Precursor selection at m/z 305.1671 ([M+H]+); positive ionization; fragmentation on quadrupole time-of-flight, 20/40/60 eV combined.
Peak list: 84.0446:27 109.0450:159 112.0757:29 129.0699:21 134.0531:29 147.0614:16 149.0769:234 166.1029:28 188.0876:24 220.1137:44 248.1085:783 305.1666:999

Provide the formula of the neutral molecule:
C17H21FN2O2
In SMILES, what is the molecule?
CCN1CC(C(=O)N2CCCC2c2cccc(F)c2)CC1=O
